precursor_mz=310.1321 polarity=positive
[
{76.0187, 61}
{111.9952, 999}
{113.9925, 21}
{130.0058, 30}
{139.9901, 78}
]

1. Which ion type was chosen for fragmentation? [M+H]+
2. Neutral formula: C15H20ClN3O2
3. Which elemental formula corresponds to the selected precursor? C15H21ClN3O2+
4. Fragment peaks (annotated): 139.9901 C6H3ClNO+; 111.9952 C5H3ClN+; 76.0187 C5H2N+
5. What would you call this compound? 2-[1-(3-chloropyridine-2-carbonyl)piperidin-2-yl]-N-ethylacetamide
6. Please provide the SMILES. c1ccc(Cl)c(C(=O)N2CCCCC2CC(=O)NCC)n1
7. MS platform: Bruker timsTOF Pro 2
8. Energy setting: 60 eV
9. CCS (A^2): 168.2
